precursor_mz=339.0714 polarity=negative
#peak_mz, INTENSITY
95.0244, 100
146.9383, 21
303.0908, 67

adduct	[M-H]-
formula	C15H21BrN2O2
precursor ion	C15H20BrN2O2-
instrument	Orbitrap ID-X
collision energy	NCE 20
